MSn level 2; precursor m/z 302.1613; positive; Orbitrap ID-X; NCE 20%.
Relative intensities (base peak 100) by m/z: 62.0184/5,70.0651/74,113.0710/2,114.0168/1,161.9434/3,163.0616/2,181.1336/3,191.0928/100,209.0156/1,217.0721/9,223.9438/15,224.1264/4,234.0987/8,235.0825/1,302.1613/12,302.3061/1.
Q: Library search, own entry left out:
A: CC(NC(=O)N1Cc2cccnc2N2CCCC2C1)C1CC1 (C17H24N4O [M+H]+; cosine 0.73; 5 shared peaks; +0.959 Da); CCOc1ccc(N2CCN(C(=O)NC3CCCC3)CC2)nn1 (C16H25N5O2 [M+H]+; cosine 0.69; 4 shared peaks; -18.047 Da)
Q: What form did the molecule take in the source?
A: [M+H]+
Q: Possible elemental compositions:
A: C15H19N5O2 (+0.5 ppm), C12H23ClF3N3 (+2.5 ppm), C10H22F3N5S (-2.6 ppm), C12H20FN5O3 (-3.3 ppm); 12 CHNOPSFCl formulas within 5 ppm
Q: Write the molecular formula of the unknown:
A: C15H19N5O2
Q: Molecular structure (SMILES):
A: N#Cc1nccnc1OC1CCN(C(=O)NC2CCCC2)C1
